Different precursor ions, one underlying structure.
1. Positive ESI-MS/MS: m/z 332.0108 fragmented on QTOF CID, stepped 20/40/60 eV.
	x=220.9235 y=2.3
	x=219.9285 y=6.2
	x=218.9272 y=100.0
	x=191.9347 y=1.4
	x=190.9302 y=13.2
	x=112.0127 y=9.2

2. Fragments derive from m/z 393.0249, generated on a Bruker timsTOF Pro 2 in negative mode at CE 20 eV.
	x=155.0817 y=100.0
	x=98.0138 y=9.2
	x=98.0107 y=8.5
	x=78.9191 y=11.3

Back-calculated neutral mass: 348.0301 from 332.0108 as [M+H-NH3]+, 348.0267 from 393.0249 as [M+HCOO]-.
{"formula": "C13H15BrF2N2O2", "fragments": "from the [M+HCOO]- precursor, 155.0817 C7H11N2O2-; 98.0107 C3H2N2O2-; 78.9191 Br-", "smiles": "CC(C)CN(CC(N)=O)C(=O)c1cc(F)c(F)cc1Br", "name": "2-[1-(2-bromo-4,5-difluorophenyl)-N-(2-methylpropyl)formamido]acetamide"}
